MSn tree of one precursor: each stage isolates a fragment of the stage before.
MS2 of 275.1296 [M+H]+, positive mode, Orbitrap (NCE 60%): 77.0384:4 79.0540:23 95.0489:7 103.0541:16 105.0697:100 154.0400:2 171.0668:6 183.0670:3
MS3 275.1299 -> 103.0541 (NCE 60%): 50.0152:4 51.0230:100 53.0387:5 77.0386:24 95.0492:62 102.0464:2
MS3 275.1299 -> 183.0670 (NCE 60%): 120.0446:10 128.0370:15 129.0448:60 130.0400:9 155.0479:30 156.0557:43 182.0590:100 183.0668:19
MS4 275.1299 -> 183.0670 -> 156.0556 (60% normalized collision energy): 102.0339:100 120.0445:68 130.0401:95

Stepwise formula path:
C17H15N4+ -(C9H8N4)-> C8H7+
C17H15N4+ -(C7H8)-> C10H7N4+ -(CHN)-> C9H6N3+
{"formula": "C17H14N4", "name": "Senexin A", "smiles": "N#Cc1ccc2ncnc(NCCc3ccccc3)c2c1"}
